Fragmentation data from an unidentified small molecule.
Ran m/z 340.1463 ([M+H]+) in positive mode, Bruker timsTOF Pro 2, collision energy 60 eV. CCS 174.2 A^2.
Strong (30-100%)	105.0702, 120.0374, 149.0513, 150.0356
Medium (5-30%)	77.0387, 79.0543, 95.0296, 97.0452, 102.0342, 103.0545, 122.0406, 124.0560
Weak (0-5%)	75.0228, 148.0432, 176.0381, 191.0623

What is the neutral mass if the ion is [M+H]+? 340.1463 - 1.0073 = 339.1390 Da.
Taking C19H18FN3O2 from the 52 candidates at 10 ppm (+2.1 ppm error, RDBE 12).
Peak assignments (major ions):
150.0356 C8H5FNO+, loss of C11H14N2O
149.0513 C8H6FN2+, loss of C11H13NO2
124.0560 C7H7FN+, loss of C12H12N2O2
105.0702 C8H9+, loss of C11H10FN3O2
77.0387 C6H5+, loss of C13H14FN3O2; phenyl
Which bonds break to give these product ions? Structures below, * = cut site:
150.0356 *C(=O)NC(*)c1ccccc1F
124.0560 *NC(*)c1ccccc1F
105.0702 *Cc1ccccc1C
Confirmed: Cc1nc(C(NC(=O)Cc2ccccc2C)c2ccccc2F)no1 (C19H18FN3O2).
